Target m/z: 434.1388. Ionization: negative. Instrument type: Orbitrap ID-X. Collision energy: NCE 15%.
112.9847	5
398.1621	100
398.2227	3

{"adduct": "[M+Cl]-", "neutral_mass": "399.1695", "candidate_formulas": "C23H21N5O2 (-0.3 ppm), C15H25N7O4S (+1.3 ppm), C20H30FNO2S2 (-2.0 ppm), C14H26F5NO6 (+3.4 ppm), C17H31F2NO3S2 (-4.9 ppm); 46 CHNOPSFCl formulas within 5 ppm", "formula": "C23H21N5O2", "fragments": "398.1621 C23H20N5O2-", "groups": "amide, aniline nitrogen, benzene ring, morpholine, imidazole", "smiles": "O=C(c1cccc(Nc2c(-c3ccccc3)nc3cnccn23)c1)N1CCOCC1", "name": "N-[3-(MORPHOLINE-4-CARBONYL)PHENYL]-2-PHENYLIMIDAZO[1,2-A]PYRAZIN-3-AMINE"}
